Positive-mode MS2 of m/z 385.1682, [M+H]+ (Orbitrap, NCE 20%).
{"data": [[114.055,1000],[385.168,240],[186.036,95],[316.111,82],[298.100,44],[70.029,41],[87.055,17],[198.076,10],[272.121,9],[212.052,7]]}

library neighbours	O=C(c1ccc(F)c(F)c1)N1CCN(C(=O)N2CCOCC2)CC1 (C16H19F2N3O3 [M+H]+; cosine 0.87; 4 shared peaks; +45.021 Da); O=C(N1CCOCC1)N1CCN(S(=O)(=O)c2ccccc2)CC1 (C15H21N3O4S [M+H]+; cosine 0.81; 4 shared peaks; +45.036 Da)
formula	C17H22F2N4O4
precursor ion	C17H23F2N4O4+
smiles	O=C(c1ccnc(OCC(F)F)c1)N1CCN(C(=O)N2CCOCC2)CC1
